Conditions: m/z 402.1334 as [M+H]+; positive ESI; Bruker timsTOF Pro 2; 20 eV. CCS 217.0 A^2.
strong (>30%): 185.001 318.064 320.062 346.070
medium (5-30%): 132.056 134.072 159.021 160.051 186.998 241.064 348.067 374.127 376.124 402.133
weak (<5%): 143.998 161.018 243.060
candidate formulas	C12H25ClF4N3O3P (+0.8 ppm), C19H20ClN5O3 (+1.6 ppm), C16H19F3N5O2P (+8.2 ppm); 144 CHNOPSFCl formulas within 10 ppm
formula	C19H20ClN5O3
precursor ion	C19H21ClN5O3+
fragments	346.070 C15H13ClN5O3+; 241.064 C12H14ClO3+; 185.001 C8H6ClO3+; 159.021 C7H8ClO2+
rdbe	12
smiles	COc1cc(C(=O)Nc2ccc(-n3cnnn3)cc2)cc(Cl)c1OCC(C)C
